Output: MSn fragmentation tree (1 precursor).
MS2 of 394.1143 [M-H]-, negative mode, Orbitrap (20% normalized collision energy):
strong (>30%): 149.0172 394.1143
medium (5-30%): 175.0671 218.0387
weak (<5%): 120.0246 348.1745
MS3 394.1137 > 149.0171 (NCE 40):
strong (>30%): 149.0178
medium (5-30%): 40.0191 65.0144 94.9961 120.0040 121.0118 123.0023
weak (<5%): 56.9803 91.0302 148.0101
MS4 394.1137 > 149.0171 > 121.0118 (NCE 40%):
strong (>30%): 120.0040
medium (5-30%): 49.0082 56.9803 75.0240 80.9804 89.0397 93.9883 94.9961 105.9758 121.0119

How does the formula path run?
C20H17FN5OS- -(C13H12FN3O)-> C7H5N2S- -(N2)-> C7H5S-
FORMULA	C20H18FN5OS
SMILES	c1cc(-c2cc(C(=O)NCCn3ccc(-c4ccsc4)n3)n(C)n2)ccc1F
